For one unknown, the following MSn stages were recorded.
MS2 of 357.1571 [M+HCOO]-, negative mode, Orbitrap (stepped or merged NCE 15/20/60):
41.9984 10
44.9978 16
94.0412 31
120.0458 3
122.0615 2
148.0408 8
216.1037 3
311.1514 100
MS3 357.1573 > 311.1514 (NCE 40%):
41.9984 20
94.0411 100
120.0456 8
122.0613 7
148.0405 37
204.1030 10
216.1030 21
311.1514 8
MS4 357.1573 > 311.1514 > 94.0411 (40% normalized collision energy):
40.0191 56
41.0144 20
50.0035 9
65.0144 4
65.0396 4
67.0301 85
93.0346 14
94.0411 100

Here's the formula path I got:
C18H21N4O4- -(CH2O2)-> C17H19N4O2- -(C13H15NO2)-> C4H4N3-
- What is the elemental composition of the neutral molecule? C17H20N4O2
- Predicted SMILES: O=C(NCc1cccc(O)c1)C1CCN(c2cnccn2)CC1
